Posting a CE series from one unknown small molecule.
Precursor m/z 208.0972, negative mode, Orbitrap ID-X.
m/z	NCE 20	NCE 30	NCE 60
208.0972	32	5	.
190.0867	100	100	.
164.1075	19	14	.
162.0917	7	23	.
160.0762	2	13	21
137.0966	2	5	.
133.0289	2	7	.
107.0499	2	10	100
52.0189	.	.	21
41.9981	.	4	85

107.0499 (C7H7O-) becomes the base peak at high energy, while 190.0867 (C11H12NO2-) holds that role at low energy.
Adduct	[M-H]-
Formula	C11H15NO3
Smiles	O=C(O)C1CC=CCC1C(=O)NC1CC1
